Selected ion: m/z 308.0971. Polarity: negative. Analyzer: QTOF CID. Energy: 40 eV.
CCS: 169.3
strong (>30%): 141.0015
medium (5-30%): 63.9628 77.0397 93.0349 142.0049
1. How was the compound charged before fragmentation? [M-H]-
2. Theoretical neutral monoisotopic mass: 309.1035
3. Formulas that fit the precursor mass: C15H19NO4S (+2.9 ppm), C8H19F3N3O4P (-7.0 ppm), C10H19F4NO3S (+7.1 ppm), C10H17F2N5O2S (-8.8 ppm); 41 CHNOPSFCl formulas within 10 ppm
4. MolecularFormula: C15H19NO4S
5. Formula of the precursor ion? C15H18NO4S-
6. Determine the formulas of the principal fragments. 141.0015 C6H5O2S-, 93.0349 C6H5O-, 77.0397 C6H5-
7. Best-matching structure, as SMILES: O=C(O)C1CC2CCCCC2N1S(=O)(=O)c1ccccc1
